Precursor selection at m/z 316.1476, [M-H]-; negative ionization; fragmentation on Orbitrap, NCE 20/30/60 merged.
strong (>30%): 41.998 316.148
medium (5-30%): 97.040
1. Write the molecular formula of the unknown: C17H20FN3O2
2. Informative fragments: 41.998 = cyanate
3. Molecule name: 2-(4-fluorophenyl)-N-[1-(3-methyl-1,2,4-oxadiazol-5-yl)cyclohexyl]acetamide
4. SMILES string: Cc1noc(C2(NC(=O)Cc3ccc(F)cc3)CCCCC2)n1
